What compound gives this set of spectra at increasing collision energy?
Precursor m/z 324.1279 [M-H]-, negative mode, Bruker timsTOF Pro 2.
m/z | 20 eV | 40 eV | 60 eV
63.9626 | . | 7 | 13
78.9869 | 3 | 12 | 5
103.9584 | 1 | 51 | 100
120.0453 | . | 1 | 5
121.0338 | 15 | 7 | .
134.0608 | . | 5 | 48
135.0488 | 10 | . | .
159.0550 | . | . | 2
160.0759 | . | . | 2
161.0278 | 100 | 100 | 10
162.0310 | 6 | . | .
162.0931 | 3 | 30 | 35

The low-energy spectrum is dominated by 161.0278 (C6H9O3S-), the high-energy spectrum by 103.9584 (C2O3S-).
Q: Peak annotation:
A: 162.0931 C10H12NO-; 161.0278 C6H9O3S-; 134.0608 C8H8NO-; 121.0338 C4H9O2S-; 103.9584 C2O3S-; 78.9869 CH3O2S-; 63.9626 O2S-
Q: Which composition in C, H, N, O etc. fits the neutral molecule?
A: C16H23NO4S
Q: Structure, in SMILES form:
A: CC(C)CS(=O)(=O)CC(=O)N1CCC(C)c2cccc(O)c21
Q: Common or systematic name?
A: 1-(8-hydroxy-4-methyl-1,2,3,4-tetrahydroquinolin-1-yl)-2-(2-methylpropanesulfonyl)ethan-1-one
